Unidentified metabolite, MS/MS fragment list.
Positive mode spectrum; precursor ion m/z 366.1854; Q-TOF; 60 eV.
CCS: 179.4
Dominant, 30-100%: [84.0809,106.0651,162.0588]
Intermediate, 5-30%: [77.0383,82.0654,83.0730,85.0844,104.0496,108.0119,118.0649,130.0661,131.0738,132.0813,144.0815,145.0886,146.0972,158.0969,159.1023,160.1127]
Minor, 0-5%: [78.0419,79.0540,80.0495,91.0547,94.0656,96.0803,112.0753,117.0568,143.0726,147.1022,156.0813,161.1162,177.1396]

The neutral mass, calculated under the [M+H]+ assumption, is 366.1854 - 1.0073 = 365.1781 Da.
Of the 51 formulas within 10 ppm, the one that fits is C18H27N3O3S (+2.2 ppm, RDBE 7).
Peak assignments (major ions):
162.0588 C6H12NO2S+, loss of C12H16N2O
160.1127 C11H14N+, loss of C7H14N2O3S
158.0969 C11H12N+, loss of C7H16N2O3S
132.0813 C9H10N+, loss of C9H18N2O3S
108.0119 C2H6NO2S+, loss of C16H22N2O
106.0651 C7H8N+, loss of C11H20N2O3S
104.0496 C7H6N+, loss of C11H22N2O3S
84.0809 C5H10N+, loss of C13H18N2O3S; tetrahydropyridinium (piperidine type)
82.0654 C5H8N+, loss of C13H20N2O3S
Fragments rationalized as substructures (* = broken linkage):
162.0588 *C1CCN(S(C)(=O)=O)CC1
160.1127 *CC1CCN(c2ccccc2)C1
158.0969 *CC1CCN(c2ccccc2)C1
132.0813 *CCN(C*)c1ccccc1
The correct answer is 1-methanesulfonyl-N-[(1-phenylpyrrolidin-3-yl)methyl]piperidine-4-carboxamide, C18H27N3O3S, SMILES O=S(C)(=O)N1CCC(C(=O)NCC2CCN(c3ccccc3)C2)CC1.
Stereochemistry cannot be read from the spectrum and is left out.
